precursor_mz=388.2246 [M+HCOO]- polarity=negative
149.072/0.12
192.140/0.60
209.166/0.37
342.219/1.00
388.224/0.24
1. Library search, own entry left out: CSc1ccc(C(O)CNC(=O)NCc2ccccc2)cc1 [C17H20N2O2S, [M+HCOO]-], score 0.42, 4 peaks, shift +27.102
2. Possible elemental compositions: C20H29N3O2 (+1.2 ppm), C15H29F4N3O (+5.0 ppm), C12H30FN5O5 (+9.6 ppm); 20 CHNOPSFCl formulas within 10 ppm
3. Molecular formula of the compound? C20H29N3O2
4. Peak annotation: 342.219 C20H28N3O2-, 209.166 C12H21N2O-, 192.140 C12H18NO-, 149.072 C8H9N2O-
5. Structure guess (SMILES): CC(NC(=O)CCNC(=O)NCc1ccccc1)C1CC2CCC1C2
6. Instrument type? Bruker timsTOF Pro 2
7. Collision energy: 20 eV
8. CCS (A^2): 196.2
